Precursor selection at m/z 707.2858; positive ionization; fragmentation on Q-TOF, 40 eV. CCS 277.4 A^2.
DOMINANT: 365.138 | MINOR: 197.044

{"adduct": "[2M+Na]+", "formula": "C21H18N4O", "fragments": "365.138 C21H18N4NaO+", "smiles": "CN(C(=O)c1cn2cccnc2n1)C(c1ccccc1)c1ccccc1"}
